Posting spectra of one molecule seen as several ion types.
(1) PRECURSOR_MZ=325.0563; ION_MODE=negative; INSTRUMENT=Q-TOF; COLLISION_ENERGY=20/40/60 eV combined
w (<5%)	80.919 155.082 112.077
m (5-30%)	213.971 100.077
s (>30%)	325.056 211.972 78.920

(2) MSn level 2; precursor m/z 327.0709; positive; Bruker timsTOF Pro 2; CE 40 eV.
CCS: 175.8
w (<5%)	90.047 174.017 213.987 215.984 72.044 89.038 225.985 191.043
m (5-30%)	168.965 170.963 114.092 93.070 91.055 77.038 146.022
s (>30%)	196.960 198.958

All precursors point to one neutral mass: 326.0636 from 325.0563 as [M-H]-, 326.0636 from 327.0709 as [M+H]+.
Provide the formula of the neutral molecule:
C14H19BrN2O2
Product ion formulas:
from the [M-H]- precursor, 211.972 C8H7BrNO-; 100.077 C5H10NO-; 78.920 Br-
Report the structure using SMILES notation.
CCCNC(=O)CCNC(=O)c1cc(C)cc(Br)c1
